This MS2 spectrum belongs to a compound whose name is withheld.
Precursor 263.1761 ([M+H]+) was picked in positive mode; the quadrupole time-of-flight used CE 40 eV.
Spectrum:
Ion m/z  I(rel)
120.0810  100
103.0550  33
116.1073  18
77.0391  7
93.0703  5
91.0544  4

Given [M+H]+, one obtains M = 263.1761 - 1.0073 = 262.1688 Da.
Against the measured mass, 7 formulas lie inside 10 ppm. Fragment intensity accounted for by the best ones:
C8H22N8S 0.0 ppm, 14%
C12H23FN2O3 -1.7 ppm, 11%
C15H22N2O2 +2.7 ppm, 100%
C10H23ClN6 +5.9 ppm, 11%
C8H19FN8O +8.5 ppm, 14%
Formula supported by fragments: C15H22N2O2, +2.7 ppm, RDBE 6.
Fragment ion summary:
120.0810 C8H10N+, loss of C7H13NO2; phenylalanine immonium
116.1073 C6H14NO+, loss of C9H9NO
103.0550 C8H7+, loss of C7H16N2O2
93.0703 C7H9+, loss of C8H14N2O2
91.0544 C7H7+, loss of C8H16N2O2; benzyl/tropylium
77.0391 C6H5+, loss of C9H18N2O2; phenyl
Fragmentation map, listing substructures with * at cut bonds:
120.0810 *C(N)Cc1ccccc1
116.1073 *N1CCOC(CC)C1
103.0550 *C(*)Cc1ccccc1
93.0703 *Cc1ccccc1
All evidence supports C15H22N2O2 with the connectivity CCC1CN(C(=O)C(N)Cc2ccccc2)CCO1.
